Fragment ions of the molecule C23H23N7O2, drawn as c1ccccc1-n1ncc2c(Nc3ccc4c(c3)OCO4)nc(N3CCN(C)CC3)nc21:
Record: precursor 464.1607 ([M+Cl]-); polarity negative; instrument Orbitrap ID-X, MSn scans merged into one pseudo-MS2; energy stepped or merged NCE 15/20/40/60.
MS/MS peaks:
INTERMEDIATE (5–30 %) at m/z 64.007 90.010 117.046 133.041 156.033 208.063 249.089 291.136 329.115.
DOMINANT (> 30 %) at m/z 65.014 141.046 157.041 399.181 400.188 428.183.
